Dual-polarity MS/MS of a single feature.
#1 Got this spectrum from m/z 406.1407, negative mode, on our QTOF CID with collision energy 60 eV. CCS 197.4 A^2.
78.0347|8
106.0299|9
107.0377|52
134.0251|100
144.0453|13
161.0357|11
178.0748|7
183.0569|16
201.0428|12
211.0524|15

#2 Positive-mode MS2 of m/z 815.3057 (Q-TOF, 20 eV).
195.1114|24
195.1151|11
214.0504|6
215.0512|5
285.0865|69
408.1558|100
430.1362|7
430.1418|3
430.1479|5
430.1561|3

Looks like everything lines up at 407.1480 from 406.1407 as [M-H]-, 407.1492 from 815.3057 as [2M+H]+ neutral.
Formula	C22H21N3O5
Fragments	from the [M-H]- precursor, 211.0524 C12H7N2O2-, 183.0569 C11H7N2O-, 144.0453 C9H6NO-, 134.0251 C7H4NO2-, 107.0377 C6H5NO-
Smiles	COc1ccc(NC(=O)C(C)NC(=O)c2ccccc2NC(=O)c2ccco2)cc1
